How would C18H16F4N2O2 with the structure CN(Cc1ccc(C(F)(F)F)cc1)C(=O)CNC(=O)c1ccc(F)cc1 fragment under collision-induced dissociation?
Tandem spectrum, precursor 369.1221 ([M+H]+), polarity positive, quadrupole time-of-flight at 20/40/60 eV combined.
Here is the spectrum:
s (> 30 %): 123.024 [C7H4FO+]; 159.042 [C8H6F3+]; 190.084 [C9H11F3N+] | m (5–30 %): 95.029 [C6H4F+]; 152.051 [C8H7FNO+]; 180.046 [C9H7FNO2+] | w (≤ 5 %): 75.023 [C6H3+]; 109.045 [C7H6F+]
